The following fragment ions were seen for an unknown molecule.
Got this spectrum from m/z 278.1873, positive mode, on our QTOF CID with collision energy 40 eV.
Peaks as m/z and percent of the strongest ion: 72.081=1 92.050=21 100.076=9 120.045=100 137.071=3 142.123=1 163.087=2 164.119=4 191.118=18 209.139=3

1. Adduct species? [M+H]+
2. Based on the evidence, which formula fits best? C15H23N3O2
3. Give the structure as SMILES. CC(CCN1CCOCC1)NC(=O)Cc1cccnc1
4. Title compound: N-[4-(morpholin-4-yl)butan-2-yl]-2-(pyridin-3-yl)acetamide
